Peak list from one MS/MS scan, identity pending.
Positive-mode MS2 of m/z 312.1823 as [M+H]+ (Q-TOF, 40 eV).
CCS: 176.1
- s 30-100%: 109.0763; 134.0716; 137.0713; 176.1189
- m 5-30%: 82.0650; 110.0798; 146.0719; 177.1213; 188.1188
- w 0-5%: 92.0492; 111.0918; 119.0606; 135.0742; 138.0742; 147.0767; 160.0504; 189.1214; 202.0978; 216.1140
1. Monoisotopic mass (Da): 311.1746
2. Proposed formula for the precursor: C17H22N5O+
3. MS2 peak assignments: 188.1188 C11H14N3+, 176.1189 C10H14N3+, 146.0719 C8H8N3+, 137.0713 C7H9N2O+, 134.0716 C7H8N3+, 109.0763 C6H9N2+, 92.0492 C6H6N+
4. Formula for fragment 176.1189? C10H14N3+
5. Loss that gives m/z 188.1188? C6H8N2O
6. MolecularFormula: C17H21N5O
7. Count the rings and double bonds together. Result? 10
8. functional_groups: amide, benzene ring, imidazole, pyrazole
9. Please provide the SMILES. CCCn1c(NC(=O)Cn2nc(C)cc2C)nc2ccccc21
